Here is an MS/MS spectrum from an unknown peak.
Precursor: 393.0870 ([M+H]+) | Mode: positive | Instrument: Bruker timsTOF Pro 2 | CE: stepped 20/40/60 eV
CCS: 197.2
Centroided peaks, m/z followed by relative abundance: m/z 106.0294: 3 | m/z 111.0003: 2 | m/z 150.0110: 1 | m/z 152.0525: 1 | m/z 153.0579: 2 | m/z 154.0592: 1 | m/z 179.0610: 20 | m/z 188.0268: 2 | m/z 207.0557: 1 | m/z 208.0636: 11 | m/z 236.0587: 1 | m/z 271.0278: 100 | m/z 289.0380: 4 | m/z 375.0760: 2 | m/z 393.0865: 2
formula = C19H13ClN6O2
groups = amide; nitrile; benzene ring; furan; pyrazole; aryl chloride
smiles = c1c(Cl)cccc1-n1nc(C(=O)Nc2[nH]nc(C)c2C#N)cc1-c1ccco1
